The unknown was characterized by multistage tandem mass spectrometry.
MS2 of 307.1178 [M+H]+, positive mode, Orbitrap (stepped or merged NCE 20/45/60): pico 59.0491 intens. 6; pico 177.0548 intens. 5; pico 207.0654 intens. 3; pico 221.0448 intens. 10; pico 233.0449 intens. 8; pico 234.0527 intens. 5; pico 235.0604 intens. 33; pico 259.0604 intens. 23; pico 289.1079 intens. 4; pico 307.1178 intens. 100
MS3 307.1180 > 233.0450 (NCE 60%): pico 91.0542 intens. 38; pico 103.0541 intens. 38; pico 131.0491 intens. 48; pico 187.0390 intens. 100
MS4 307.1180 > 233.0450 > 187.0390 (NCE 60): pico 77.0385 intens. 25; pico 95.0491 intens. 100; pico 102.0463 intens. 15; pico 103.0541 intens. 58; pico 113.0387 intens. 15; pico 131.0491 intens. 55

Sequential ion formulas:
C16H19O6+ -(C4H10O)-> C12H9O5+ -(CH2O2)-> C11H7O3+
Identify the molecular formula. C16H18O6
Where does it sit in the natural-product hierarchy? Polyketides > Chromanes > Chromones
Deduced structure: c1(CO)cc(=O)c2c(OC)c3c(cc2o1)OC(C(C)(C)O)C3
Compound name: Cimifugin
